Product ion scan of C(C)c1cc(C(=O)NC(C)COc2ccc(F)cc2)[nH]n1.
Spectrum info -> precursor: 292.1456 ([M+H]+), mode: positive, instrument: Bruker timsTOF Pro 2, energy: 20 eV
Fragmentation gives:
Major (>30%):
292.1465 [C15H19FN3O2+], 180.1138, 123.0561
Moderate (5-30%):
153.0719 [C9H10FO+], 122.0720
Minor (<5%):
274.1359 [C15H17FN3O+], 170.0985 [C9H13FNO+], 140.0825
Ion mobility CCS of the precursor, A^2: 170.7
